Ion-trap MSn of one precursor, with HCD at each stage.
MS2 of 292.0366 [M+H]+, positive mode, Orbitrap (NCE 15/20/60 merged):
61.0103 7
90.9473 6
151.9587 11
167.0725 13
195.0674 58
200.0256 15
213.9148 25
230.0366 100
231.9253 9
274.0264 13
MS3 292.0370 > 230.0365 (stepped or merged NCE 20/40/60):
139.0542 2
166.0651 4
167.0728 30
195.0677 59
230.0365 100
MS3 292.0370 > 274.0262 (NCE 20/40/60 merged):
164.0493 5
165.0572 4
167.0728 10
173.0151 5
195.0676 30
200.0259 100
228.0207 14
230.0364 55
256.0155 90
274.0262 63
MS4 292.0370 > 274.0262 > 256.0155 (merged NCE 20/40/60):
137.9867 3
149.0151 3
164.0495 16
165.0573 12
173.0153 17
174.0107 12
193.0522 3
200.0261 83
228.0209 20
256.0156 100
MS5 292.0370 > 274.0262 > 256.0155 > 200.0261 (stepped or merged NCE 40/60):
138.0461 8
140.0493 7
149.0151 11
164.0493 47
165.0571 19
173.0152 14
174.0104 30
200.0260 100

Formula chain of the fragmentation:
C14H11ClNO4+ -(CH2O3)-> C13H9ClNO+
C14H11ClNO4+ -(H2O)-> C14H9ClNO3+ -(H2O)-> C14H7ClNO2+ -(C2O2)-> C12H7ClN+
Formula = C14H10ClNO4
Name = Lobenzarit
Smiles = O=C(O)c1ccccc1Nc1cc(Cl)ccc1C(=O)O
